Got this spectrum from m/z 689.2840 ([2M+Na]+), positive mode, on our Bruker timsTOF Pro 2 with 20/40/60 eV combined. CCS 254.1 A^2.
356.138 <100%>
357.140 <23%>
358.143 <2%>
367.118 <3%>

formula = C20H19N3O2
precursor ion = C40H38N6NaO4+
fragments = 356.138 C20H19N3NaO2+
